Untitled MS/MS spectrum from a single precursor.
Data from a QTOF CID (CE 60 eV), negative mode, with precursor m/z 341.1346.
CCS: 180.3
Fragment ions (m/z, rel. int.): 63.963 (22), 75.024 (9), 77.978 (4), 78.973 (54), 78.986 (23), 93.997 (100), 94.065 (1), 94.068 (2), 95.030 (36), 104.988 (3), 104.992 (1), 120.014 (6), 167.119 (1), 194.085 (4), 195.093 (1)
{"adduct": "[M-H]-", "formula": "C16H23FN2O3S", "smiles": "CC(NS(C)(=O)=O)C(=O)NC(c1cccc(F)c1)C1CCCC1"}
